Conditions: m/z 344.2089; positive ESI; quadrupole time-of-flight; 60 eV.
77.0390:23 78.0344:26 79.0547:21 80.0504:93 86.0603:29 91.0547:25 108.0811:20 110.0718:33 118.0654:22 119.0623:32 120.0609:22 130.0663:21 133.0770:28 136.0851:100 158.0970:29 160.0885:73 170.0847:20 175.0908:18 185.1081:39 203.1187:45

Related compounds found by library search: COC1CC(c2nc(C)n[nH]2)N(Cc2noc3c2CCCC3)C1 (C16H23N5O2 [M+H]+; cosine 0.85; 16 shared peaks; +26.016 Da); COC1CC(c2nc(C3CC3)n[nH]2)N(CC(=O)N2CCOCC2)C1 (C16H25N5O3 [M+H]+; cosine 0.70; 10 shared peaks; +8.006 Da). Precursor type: [M+H]+. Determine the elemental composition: C18H25N5O2. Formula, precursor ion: C18H26N5O2+. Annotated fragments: 203.1187 C12H15N2O+, 160.0885 C9H10N3+, 80.0504 C5H6N+. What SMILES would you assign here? n1c(C2CC2)n[nH]c1C1CC(OC)CN1Cc1noc2c1CCCC2.
